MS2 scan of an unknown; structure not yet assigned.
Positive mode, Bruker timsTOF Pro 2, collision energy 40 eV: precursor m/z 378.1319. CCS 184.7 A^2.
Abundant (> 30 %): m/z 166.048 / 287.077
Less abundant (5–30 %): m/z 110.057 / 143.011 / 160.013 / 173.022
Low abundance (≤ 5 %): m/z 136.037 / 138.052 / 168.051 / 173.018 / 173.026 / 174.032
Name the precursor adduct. [M+Na]+
Best-fit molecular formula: C20H21NO5
Library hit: 2-(morpholin-4-yl)-2-oxoethyl 2-(benzyloxy)benzoate
What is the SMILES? O=C(OCC(=O)N1CCOCC1)c1ccccc1OCc1ccccc1
